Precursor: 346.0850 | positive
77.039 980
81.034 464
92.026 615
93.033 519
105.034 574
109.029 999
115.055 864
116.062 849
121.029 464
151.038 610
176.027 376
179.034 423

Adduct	[M+H]+
Neutral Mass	345.0768
Formula	C18H16ClNO4
Fragments	151.038 C8H7O3+, 116.062 C9H8+, 115.055 C9H7+, 105.034 C7H5O+, 77.039 C6H5+
Diagnostic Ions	105.034 = benzoyl, 77.039 = phenyl
Smiles	O=C(O)COc1cccc(C(=O)N2CCc3c(Cl)cccc3C2)c1
Name	2-[3-(5-chloro-1,2,3,4-tetrahydroisoquinoline-2-carbonyl)phenoxy]acetic acid
Instrument	Bruker timsTOF Pro 2
Collision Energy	60 eV
Ccs	180.8
